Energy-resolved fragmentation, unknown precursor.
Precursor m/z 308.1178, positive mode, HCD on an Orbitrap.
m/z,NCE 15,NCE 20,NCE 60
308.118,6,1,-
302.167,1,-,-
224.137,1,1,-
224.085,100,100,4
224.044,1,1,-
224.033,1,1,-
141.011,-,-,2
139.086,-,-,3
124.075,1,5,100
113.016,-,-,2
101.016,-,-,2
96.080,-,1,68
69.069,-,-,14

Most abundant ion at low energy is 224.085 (C10H14N3OS+); at high energy it is 124.075 (C7H10NO+).
- Precursor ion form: [M+H]+
- Key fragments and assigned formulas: 224.085 C10H14N3OS+, 124.075 C7H10NO+, 96.080 C6H10N+, 69.069 C5H9+
- Deduce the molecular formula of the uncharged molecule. C13H17N5O2S
- Structure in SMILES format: Cc1noc(C2CCCCN2CC(=O)Nc2nccs2)n1
